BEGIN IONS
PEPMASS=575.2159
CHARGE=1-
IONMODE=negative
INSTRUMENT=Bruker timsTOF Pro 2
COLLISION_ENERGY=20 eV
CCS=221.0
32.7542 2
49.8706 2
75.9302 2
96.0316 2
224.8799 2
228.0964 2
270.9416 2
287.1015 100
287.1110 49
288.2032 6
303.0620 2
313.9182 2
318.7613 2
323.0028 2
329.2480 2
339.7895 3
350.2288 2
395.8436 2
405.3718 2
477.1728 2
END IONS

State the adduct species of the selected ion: [2M-H]-. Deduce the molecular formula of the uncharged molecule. C15H16N2O4. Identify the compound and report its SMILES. O=C(O)CC1CN(C(=O)c2cccc3cc[nH]c23)CCO1. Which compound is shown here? 2-[4-(1H-indole-7-carbonyl)morpholin-2-yl]acetic acid.
